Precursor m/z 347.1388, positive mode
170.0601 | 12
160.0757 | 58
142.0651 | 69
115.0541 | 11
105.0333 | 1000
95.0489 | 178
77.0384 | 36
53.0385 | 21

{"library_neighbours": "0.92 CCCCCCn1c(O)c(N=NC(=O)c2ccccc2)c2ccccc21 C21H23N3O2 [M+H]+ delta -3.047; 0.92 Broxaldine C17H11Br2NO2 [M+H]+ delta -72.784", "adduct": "[M+H]+", "formula": "C21H18N2O3", "fragments": "160.0757 C10H10NO+; 142.0651 C10H8N+; 105.0333 C7H5O+", "smiles": "CCOC(=O)CC1(C#N)c2ccccc2C=CN1C(=O)c1ccccc1", "instrument": "Orbitrap ID-X", "collision_energy": "NCE 60"}
